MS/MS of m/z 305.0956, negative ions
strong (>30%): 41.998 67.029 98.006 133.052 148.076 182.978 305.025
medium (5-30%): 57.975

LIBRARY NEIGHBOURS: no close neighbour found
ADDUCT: [M-H]-
FORMULA: C15H18N2O3S
PRECURSOR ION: C15H17N2O3S-
FRAGMENTS: 148.076 C9H10NO-, 98.006 C4H4NS-, 67.029 C3H3N2-, 41.998 CNO-
GROUPS: methoxy; urea; benzene ring; thiophene
SMILES: COc1cccc(C(CNC(=O)Nc2cccs2)OC)c1
INSTRUMENT: Orbitrap ID-X
COLLISION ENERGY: NCE 45%
